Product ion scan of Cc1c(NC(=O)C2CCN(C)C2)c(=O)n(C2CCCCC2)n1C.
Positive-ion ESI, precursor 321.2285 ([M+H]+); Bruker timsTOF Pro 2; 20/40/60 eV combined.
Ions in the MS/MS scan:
m/z	Height	annotation
84.0807	24	C5H10N+
112.0760	24	C6H10NO+
128.0821	19	C5H10N3O+
178.0979	19	C9H12N3O+
221.1399	36	C11H17N4O+
239.1508	60	C11H19N4O2+
303.2179	18	C17H27N4O+
321.2289	100	C17H29N4O2+
